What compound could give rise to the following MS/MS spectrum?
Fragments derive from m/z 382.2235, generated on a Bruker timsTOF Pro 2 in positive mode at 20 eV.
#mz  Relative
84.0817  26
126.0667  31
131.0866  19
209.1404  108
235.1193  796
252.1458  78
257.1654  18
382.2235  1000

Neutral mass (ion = [M+H]+): 382.2235 - 1.0073 = 381.2162 Da.
10 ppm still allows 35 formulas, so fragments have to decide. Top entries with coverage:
C21H27N5O2 -0.7 ppm, 100%
C16H28ClN9 +1.6 ppm, 100%
C19H26F3N5 +5.8 ppm, 100%
C21H27N5O2 and C16H28ClN9 tie on the fragments. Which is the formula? C21H27N5O2 (-0.7 ppm, RDBE 11).
Observed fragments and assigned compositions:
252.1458 C11H18N5O2+, loss of C10H10
235.1193 C11H15N4O2+, loss of C10H13N
209.1404 C10H17N4O+, loss of C11H11NO
126.0667 C5H8N3O+, loss of C16H20N2O
Give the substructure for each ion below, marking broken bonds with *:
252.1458 *NC(=O)N1CCC(Nc2nccc(OC)n2)CC1
235.1193 *C(=O)N1CCC(Nc2nccc(OC)n2)CC1
209.1404 *N1CCC(Nc2nccc(OC)n2)CC1
126.0667 *Nc1nccc(OC)n1
Pretty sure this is COc1ccnc(NC2CCN(C(=O)NCC3(c4ccccc4)CC3)CC2)n1 - formula checks out as C21H27N5O2.
